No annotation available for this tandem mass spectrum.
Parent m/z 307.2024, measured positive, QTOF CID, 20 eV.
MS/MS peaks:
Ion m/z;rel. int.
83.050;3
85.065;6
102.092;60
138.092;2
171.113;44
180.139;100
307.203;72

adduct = [M+H]+
formula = C17H26N2O3
smiles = CC(C)c1ccccc1OCCNC(=O)NCC1CCOC1
